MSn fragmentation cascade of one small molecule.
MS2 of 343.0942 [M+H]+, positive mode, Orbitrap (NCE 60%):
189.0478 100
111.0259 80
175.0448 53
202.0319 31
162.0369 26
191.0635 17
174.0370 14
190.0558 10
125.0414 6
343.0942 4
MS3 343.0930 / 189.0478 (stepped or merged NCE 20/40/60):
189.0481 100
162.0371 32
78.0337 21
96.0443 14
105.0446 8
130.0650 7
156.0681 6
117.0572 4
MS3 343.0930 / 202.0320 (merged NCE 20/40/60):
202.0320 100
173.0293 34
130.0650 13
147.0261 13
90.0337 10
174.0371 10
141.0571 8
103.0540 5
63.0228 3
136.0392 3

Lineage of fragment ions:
C18H19N2OS2+, minus C8H10OS gives C10H9N2S+
C18H19N2OS2+, minus C7H11NS gives C11H8NOS+
FORMULA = C18H18N2OS2
SMILES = Cc1ccsc1CCC(=O)NCc1ccnc(-c2ccsc2)c1
